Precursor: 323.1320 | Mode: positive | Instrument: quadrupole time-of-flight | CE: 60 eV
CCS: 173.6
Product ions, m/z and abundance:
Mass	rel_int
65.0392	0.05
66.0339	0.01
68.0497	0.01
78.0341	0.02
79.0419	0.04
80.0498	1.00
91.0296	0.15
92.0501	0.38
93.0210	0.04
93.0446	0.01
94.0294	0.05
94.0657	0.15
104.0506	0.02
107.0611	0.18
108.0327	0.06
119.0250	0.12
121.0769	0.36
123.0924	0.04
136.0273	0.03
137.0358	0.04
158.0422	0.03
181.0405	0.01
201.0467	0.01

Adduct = [M+H]+
Formula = C15H16F2N4O2
Smiles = N(C)(Cc1ccncc1)C(=O)Nc1cccc(OCC(F)F)n1
